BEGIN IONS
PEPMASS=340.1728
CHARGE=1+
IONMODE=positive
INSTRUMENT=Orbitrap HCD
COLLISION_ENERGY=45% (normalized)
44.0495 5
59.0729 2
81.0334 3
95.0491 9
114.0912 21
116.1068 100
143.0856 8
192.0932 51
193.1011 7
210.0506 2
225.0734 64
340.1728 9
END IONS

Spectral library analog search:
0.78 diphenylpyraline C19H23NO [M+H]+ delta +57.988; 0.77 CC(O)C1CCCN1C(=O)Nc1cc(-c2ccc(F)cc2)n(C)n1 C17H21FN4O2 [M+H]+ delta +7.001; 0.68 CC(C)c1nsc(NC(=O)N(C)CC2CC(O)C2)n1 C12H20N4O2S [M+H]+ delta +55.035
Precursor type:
[M+H]+
Possible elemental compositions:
C21H25NOS (-0.5 ppm), C15H28Cl2FN3 (+3.2 ppm), C18H26FNO2S (-3.8 ppm); 16 CHNOPSFCl formulas within 5 ppm
What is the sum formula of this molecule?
C21H25NOS
Annotated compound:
2-methyl-6,11-dihydrodibenzo[b,e]thiepin-11-yl 1-methyl-4-piperidinyl ether
Report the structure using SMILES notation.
Cc1ccc2c(c1)C(OC1CCN(C)CC1)c1ccccc1CS2
